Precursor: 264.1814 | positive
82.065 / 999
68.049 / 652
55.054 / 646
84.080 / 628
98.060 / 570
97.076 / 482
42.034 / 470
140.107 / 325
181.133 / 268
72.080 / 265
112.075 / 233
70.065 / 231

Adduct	[M+H]+
Formula	C13H21N5O
Precursor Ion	C13H22N5O+
Fragments	82.065 C5H8N+; 68.049 C4H6N+; 55.054 C4H7+
Smiles	Cn1cc(CN2CCC(C(=O)N3CCCC3)C2)nn1
Instrument	Orbitrap ID-X
Collision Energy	NCE 60
